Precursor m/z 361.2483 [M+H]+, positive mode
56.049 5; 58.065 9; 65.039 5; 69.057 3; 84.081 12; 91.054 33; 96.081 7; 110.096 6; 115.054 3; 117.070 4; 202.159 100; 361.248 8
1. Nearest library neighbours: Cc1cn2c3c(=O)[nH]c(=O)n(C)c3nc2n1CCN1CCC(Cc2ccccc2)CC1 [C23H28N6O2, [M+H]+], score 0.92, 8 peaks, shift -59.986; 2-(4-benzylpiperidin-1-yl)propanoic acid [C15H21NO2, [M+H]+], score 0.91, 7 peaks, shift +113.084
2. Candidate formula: C21H32N2O3
3. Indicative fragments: 91.054 = benzyl/tropylium, 84.081 = tetrahydropyridinium (piperidine type)
4. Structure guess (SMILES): C1(Cc2ccccc2)CCN(C(C)C(=O)NC(C(=O)O)C(C)CC)CC1
5. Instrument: Orbitrap ID-X, MSn scans merged into one pseudo-MS2
6. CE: NCE 20/30/40/60 merged
